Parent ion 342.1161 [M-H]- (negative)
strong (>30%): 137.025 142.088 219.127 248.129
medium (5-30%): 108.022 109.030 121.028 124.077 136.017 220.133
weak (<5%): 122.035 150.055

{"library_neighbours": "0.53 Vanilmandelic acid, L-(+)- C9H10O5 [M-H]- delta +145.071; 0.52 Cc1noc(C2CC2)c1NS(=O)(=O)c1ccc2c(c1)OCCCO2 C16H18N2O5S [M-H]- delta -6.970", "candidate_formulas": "C16H19F2NO5 (+0.7 ppm), C12H26NO6PS (+4.5 ppm), C17H20F3NOS (+4.7 ppm), C15H17N7OS (+5.4 ppm), C12H15F2N7O3 (+8.5 ppm); 66 CHNOPSFCl formulas within 10 ppm", "formula": "C16H19F2NO5", "fragments": "248.129 C14H18NO3-, 219.127 C13H17NO2-, 142.088 C7H12NO2-, 137.025 C7H5O3-, 108.022 C6H4O2-", "smiles": "CC1CC(C(=O)O)CN(Cc2cc3c(cc2OC(F)F)OCO3)C1", "instrument": "Bruker timsTOF Pro 2", "collision_energy": "40 eV", "ccs": "179.8"}
